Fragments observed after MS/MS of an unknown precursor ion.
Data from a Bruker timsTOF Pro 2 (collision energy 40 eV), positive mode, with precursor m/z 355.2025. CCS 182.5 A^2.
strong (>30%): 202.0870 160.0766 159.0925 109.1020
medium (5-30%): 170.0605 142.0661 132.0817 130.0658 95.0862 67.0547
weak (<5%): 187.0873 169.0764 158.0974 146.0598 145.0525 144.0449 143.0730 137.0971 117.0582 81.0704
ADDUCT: [M+H]+
NEUTRAL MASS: 354.1943
PRECURSOR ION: C21H27N2O3+
FORMULA: C21H26N2O3
RDBE: 10
SMILES: COC(=O)C(Cc1c[nH]c2ccccc12)NC(=O)CC1CC2CCC1C2
